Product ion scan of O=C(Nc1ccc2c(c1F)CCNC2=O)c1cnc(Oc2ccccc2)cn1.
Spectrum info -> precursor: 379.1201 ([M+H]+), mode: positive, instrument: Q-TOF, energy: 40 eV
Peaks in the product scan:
mz 116.050 abund 12
mz 139.056 abund 5
mz 144.045 abund 43
mz 163.067 abund 7
mz 164.051 abund 7
mz 171.056 abund 100
mz 173.072 abund 10
mz 182.062 abund 5
mz 199.051 abund 43
mz 207.057 abund 26
mz 361.110 abund 7
mz 379.121 abund 24
Ion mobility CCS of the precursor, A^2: 199.2
